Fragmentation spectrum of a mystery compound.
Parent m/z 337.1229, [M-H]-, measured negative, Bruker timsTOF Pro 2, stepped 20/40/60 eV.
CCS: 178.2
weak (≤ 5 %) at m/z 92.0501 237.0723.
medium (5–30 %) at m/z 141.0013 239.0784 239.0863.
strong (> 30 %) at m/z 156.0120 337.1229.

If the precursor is [M-H]-, then M = 337.1229 + 1.0073 = 338.1302 Da.
Elemental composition C16H22N2O4S (+0.4 ppm, RDBE 7), picked from 66 formulas within 10 ppm.
Here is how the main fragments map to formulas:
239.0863 C11H15N2O2S-, loss of C5H6O2
156.0120 C6H6NO2S-, loss of C10H15NO2
141.0013 C6H5O2S-, loss of C10H16N2O2
Explained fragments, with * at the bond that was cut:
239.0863 *N1CCCC(NS(=O)(=O)c2ccccc2)C1
156.0120 *NS(=O)(=O)c1ccccc1
141.0013 *S(=O)(=O)c1ccccc1
Result: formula C16H22N2O4S, SMILES O=C(C1CCCO1)N1CCCC(NS(=O)(=O)c2ccccc2)C1
